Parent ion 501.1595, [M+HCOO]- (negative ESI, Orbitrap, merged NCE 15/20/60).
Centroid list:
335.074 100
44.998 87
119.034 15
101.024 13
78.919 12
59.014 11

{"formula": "C25H28O6S", "fragments": "335.074 C20H15O3S-; 101.024 C4H5O3-; 59.014 C2H3O2-", "smiles": "COC1(c2ccc(C)c(Cc3ccc(-c4ccccc4)s3)c2)OC(CO)C(O)C(O)C1O"}
